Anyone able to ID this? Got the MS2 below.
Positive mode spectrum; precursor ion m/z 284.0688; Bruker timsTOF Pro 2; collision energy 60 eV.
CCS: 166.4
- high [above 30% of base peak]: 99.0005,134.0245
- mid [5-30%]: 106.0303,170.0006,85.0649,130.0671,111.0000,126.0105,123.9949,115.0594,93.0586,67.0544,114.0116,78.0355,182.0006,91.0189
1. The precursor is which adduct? [M+H]+
2. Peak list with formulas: 170.0006 C7H5ClNO2+; 134.0245 C7H4NO2+; 111.0000 C6H4Cl+; 106.0303 C6H4NO+; 85.0649 C5H9O+
3. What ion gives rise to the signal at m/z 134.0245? C7H4NO2+
4. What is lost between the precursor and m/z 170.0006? C6H10O2
5. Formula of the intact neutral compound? C13H14ClNO4
6. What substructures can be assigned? carboxylic acid; amide; benzene ring; aryl chloride
7. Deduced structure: CC1CCC(C(=O)Nc2ccc(Cl)c(C(=O)O)c2)O1
8. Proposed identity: 2-chloro-5-(5-methyloxolane-2-amido)benzoic acid
